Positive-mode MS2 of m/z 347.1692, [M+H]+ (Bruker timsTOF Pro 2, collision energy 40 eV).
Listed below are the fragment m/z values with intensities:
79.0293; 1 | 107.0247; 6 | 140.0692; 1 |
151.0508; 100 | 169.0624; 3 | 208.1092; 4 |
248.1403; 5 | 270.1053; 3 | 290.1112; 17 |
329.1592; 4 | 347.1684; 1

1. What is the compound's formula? C15H21F3N4O2
2. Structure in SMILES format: CC1CN(C(=O)c2cn3c(n2)COCC3)CC(C)N1CC(F)(F)F
